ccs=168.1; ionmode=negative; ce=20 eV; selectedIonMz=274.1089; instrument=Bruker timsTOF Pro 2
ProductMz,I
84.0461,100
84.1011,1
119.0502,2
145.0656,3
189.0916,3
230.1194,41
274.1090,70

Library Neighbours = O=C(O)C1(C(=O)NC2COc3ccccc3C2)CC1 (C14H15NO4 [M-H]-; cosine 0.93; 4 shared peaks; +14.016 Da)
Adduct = [M-H]-
Neutral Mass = 275.1158
Formula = C15H17NO4
Fragments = 230.1194 C14H16NO2-, 145.0656 C10H9O-, 84.0461 C4H6NO-
Smiles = CC(NC(=O)C1(C(=O)O)CC1)C1COc2ccccc21
Name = 1-{[1-(2,3-dihydro-1-benzofuran-3-yl)ethyl]carbamoyl}cyclopropane-1-carboxylic acid
